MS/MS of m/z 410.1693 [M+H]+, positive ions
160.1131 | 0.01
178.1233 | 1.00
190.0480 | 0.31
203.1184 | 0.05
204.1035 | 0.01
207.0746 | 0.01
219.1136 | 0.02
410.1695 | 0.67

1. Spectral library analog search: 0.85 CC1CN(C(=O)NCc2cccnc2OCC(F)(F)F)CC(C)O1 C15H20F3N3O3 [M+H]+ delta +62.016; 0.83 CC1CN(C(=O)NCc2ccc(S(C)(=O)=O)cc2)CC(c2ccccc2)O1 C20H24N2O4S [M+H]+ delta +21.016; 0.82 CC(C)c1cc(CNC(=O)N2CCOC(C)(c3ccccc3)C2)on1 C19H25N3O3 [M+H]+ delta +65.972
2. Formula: C20H22F3N3O3
3. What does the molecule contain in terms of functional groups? urea, benzene ring, pyridine, morpholine, trifluoromethyl
4. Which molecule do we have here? 2-methyl-2-phenyl-N-{[2-(2,2,2-trifluoroethoxy)pyridin-3-yl]methyl}morpholine-4-carboxamide
5. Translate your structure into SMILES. N(Cc1cccnc1OCC(F)(F)F)C(=O)N1CCOC(C)(c2ccccc2)C1
6. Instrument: Bruker timsTOF Pro 2
7. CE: 20 eV
8. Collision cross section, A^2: 184.2
